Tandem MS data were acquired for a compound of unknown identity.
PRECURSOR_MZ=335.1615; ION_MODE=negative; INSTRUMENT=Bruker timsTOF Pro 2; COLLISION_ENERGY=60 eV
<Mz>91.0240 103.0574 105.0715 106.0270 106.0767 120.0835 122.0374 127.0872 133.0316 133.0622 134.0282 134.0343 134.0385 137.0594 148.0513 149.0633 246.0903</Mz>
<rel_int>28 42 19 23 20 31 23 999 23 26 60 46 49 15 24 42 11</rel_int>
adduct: [M-H]-
precursor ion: C17H23N2O5-
formula: C17H24N2O5
rdbe: 7
groups: carboxylic acid, amide, methoxy, tertiary amine, benzene ring, pyrrolidine
smiles: COc1ccc(C(CC(=O)O)NC(=O)CN2CCCC2)cc1OC
name: 3-(3,4-dimethoxyphenyl)-3-[2-(pyrrolidin-1-yl)acetamido]propanoic acid
